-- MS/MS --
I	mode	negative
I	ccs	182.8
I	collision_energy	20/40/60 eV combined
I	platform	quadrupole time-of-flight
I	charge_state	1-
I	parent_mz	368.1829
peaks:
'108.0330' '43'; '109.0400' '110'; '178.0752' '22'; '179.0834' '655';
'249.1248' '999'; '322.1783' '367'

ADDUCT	[M+HCOO]-
NEUTRAL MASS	323.1845
CANDIDATE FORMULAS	C16H25N3O4 (+0.6 ppm), C16H28ClF2NO (+6.0 ppm), C16H25F4NO (-7.8 ppm); 24 CHNOPSFCl formulas within 10 ppm
FORMULA	C16H25N3O4
SMILES	CNC(=O)CC1(O)CCCN(C(=O)c2c(C)noc2C(C)C)C1
NAME	2-{3-hydroxy-1-[3-methyl-5-(propan-2-yl)-1,2-oxazole-4-carbonyl]piperidin-3-yl}-N-methylacetamide
